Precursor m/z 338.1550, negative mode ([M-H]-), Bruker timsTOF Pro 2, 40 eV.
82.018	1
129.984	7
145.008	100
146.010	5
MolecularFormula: C16H25N3O3S. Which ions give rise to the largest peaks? 145.008 C4H5N2O2S-, 129.984 C3H2N2O2S-. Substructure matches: amide, sulfone, imidazole, long alkyl chain. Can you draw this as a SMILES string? O=C(CS(=O)(=O)c1nccn1C1CC1)NC1CCCCCCC1.
